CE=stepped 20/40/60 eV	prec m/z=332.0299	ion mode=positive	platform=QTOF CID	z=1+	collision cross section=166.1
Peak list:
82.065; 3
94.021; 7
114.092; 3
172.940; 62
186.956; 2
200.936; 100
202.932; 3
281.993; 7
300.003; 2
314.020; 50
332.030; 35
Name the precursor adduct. [M+H]+. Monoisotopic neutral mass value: 331.0219. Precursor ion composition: C13H16BrFNO3+. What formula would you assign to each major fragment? 314.020 C13H14BrFNO2+, 281.993 C12H10BrFNO+, 200.936 C7H3BrFO+, 172.940 C6H3BrF+, 114.092 C6H12NO+, 94.021 C6H3F+, 82.065 C5H8N+. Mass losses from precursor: H2O (water) to 314.020. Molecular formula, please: C13H15BrFNO3. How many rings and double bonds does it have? 6. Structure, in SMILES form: COC1CC(CO)N(C(=O)c2cc(F)cc(Br)c2)C1.
